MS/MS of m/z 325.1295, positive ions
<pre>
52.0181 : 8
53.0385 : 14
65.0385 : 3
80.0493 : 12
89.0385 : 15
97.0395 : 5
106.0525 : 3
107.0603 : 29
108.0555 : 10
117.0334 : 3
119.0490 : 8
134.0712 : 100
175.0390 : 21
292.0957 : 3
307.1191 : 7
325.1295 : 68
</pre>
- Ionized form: [M+H]+
- Top-ranked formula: C17H16N4O3
- Formula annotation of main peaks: 175.0390 C10H7O3+, 134.0712 C7H8N3+, 107.0603 C6H7N2+
- Calc. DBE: 12
- Which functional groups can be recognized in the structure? amide; methoxy; benzene ring; furan
- Connectivity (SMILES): COc1cccc2cc(C(=O)NC3CN(c4cnccn4)C3)oc12
- Which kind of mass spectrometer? Orbitrap ID-X, MSn scans merged into one pseudo-MS2
- Which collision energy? merged NCE 20/30/40/60
